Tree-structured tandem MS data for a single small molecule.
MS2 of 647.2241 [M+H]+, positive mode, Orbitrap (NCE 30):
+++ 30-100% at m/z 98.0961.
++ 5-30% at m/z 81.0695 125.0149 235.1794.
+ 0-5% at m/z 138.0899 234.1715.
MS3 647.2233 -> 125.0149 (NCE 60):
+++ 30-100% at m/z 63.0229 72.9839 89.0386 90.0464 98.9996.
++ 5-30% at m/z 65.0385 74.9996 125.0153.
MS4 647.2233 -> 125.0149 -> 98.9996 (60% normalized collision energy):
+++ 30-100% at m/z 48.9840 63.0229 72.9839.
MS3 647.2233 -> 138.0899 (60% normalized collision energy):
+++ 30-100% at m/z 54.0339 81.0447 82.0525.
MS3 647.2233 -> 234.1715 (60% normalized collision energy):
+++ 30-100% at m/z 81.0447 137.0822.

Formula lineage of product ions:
C30H40ClN6O4S2+ -(C23H34N6O4S2)-> C7H6Cl+ -(C2H2)-> C5H4Cl+
C30H40ClN6O4S2+ -(C24H30ClN2O4S2)-> C6H10N4+
C30H40ClN6O4S2+ -(C18H20ClNO4S2)-> C12H20N5+
Q: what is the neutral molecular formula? C30H39ClN6O4S2. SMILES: c1cnc(NC)nc1CN(C1CCC(N)CC1)S(=O)(=O)c1ccc(S(=O)(=O)N(Cc2ccc(Cl)cc2)C2CCCC2)cc1. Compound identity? Deltasonamide 2.
